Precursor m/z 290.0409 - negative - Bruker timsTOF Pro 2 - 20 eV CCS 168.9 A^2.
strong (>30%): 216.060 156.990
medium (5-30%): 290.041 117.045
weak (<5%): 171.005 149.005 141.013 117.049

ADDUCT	[M-H]-
FORMULA	C13H13N3OS2
SMILES	N(C(=O)CSc1nnc(C2CC2)s1)c1ccccc1
NAME	2-[(5-cyclopropyl-1,3,4-thiadiazol-2-yl)sulfanyl]-N-phenylacetamide
